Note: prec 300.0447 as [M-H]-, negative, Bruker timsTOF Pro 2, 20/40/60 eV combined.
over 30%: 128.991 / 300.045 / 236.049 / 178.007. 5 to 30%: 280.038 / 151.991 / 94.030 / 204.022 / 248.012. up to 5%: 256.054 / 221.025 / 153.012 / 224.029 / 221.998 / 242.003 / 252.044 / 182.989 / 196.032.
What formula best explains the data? C13H13ClFNO4. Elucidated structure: O=C(O)C1(NC(=O)c2cc(Cl)ccc2F)CC(OC)C1. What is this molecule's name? 1-(5-chloro-2-fluorobenzamido)-3-methoxycyclobutane-1-carboxylic acid.
